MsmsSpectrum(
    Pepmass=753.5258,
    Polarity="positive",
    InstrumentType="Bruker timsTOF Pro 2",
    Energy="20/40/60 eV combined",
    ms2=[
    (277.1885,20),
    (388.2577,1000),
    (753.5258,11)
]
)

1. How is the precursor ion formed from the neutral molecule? [2M+Na]+
2. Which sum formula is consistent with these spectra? C20H35N3O3
3. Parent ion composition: C40H70N6NaO6+
4. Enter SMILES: COCC1CCCN(C(=O)C2CCCN(C(=O)NC3CCCC3)C2)CC1
